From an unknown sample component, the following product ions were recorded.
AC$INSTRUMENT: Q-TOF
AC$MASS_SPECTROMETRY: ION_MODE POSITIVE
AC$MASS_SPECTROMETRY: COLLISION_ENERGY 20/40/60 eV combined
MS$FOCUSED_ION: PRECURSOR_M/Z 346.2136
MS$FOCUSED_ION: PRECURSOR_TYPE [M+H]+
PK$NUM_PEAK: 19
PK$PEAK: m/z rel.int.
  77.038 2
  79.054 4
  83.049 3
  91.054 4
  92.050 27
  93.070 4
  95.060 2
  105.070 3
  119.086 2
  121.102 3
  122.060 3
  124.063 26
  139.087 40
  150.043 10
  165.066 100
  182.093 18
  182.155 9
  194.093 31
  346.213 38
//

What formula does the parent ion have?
C19H28N3O3+
Formula:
C19H27N3O3
What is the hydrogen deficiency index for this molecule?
8
Functional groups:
methoxy, urea, pyridine
Inferred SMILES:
COc1ccc(C)nc1NC(=O)N1CC2(CCC2)C1C1CCOCC1
